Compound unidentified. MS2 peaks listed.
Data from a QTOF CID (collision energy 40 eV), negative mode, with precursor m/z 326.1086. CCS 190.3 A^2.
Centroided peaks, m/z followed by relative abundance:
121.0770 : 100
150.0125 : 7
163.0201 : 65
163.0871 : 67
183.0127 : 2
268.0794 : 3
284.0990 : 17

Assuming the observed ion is [M-H]-, M is 326.1086 + 1.0073 = 327.1159 Da.
Of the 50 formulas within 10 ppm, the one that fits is C16H17N5OS (+1.5 ppm, RDBE 11).
Main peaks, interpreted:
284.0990 C14H14N5S-, loss of ketene (C2H2O)
163.0871 C9H11N2O-, loss of C7H5N3S
150.0125 C6H4N3S-, loss of C10H12N2O
121.0770 C7H9N2-, loss of C9H7N3OS
Fragment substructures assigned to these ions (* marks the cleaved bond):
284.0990 *Nc1ccc(C)c(NCc2nc(-c3cccs3)n[nH]2)c1
163.0871 *Nc1cc(NC(C)=O)ccc1C
150.0125 *c1nc(-c2cccs2)n[nH]1
121.0770 *Nc1ccc(C)c(N*)c1
Formula C16H17N5OS - structure CC(=O)Nc1ccc(C)c(NCc2nc(-c3cccs3)n[nH]2)c1.
